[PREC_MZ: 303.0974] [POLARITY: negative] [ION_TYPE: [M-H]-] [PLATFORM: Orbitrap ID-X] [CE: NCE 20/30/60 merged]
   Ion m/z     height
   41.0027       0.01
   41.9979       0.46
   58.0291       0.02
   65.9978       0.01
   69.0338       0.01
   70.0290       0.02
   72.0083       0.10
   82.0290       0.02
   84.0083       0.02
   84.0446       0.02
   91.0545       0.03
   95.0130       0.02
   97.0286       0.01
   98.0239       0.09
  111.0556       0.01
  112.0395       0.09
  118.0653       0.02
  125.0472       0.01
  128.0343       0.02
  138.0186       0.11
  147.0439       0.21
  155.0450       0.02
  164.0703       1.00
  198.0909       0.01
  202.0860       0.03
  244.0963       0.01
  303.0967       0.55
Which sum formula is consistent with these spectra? C15H16N2O5
Proposed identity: (2S)-2-[3-(3-hydroxy-1,2-oxazol-5-yl)propanoylamino]-3-phenylpropanoic acid
Can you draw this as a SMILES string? O=c1cc(CCC(=O)NC(Cc2ccccc2)C(=O)O)o[nH]1
